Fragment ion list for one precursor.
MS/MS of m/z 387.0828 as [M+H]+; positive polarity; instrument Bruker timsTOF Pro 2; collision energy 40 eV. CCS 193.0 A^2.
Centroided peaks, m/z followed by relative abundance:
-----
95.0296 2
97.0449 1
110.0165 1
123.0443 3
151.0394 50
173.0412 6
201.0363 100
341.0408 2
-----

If [M+H]+ is correct, the neutral compound is 387.0828 - 1.0073 = 386.0755 Da.
Mass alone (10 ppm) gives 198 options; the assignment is C16H16F2N2O5S, error +1.9 ppm, RDBE 9.
Reading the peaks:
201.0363 C9H7F2O3+, loss of C7H10N2O2S
173.0412 C8H7F2O2+, loss of C8H10N2O3S
151.0394 C8H7O3+, loss of C8H10F2N2O2S
Structural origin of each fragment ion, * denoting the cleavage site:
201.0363 *C(=O)c1ccc(OC(F)F)c(OC)c1
173.0412 *c1ccc(OC(F)F)c(OC)c1
151.0394 *Oc1ccc(C(*)=O)cc1OC
Structure: CCOC(=O)c1sc(NC(=O)c2ccc(OC(F)F)c(OC)c2)nc1C (C16H16F2N2O5S).
